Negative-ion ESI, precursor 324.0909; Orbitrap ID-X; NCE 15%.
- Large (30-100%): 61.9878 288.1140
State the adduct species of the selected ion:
[M+Cl]-
Neutral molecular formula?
C18H15N3O
Proposed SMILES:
O=C(NCc1ccccc1)c1cnnc(-c2ccccc2)c1
